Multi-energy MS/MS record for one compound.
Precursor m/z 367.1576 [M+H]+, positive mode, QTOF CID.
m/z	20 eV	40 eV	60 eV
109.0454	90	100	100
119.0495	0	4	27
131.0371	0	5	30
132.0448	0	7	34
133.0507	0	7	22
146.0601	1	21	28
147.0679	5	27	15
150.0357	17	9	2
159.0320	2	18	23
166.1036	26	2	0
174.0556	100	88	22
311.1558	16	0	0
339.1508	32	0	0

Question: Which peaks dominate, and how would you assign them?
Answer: 166.1036 C10H13FN+; 133.0507 C6H5N4+; 109.0454 C7H6F+
Question: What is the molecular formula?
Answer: C20H19FN4O2
Question: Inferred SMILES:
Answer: COc1cccc(-n2cc(C(=O)N3CC(C)(c4ccccc4F)C3)nn2)c1
